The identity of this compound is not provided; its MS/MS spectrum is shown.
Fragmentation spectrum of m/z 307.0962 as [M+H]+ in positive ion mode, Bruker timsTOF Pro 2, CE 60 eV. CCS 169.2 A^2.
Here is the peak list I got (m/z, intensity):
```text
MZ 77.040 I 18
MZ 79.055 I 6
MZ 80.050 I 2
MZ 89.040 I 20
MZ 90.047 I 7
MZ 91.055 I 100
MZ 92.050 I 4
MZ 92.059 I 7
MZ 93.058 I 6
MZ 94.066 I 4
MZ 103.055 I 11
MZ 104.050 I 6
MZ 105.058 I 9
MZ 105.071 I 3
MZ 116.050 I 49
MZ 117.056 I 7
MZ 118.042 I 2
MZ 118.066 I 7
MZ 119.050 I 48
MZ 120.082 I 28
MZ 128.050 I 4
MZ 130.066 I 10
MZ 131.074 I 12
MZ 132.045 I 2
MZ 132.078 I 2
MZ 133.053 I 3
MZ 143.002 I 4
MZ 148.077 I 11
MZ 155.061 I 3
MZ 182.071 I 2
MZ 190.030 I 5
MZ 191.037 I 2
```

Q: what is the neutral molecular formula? C14H15ClN4O2
Which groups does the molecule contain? amide; methoxy; aniline nitrogen; benzene ring; pyrimidine; aryl chloride
Translate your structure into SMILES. CNC(=O)c1cccc(CNc2nc(OC)ncc2Cl)c1
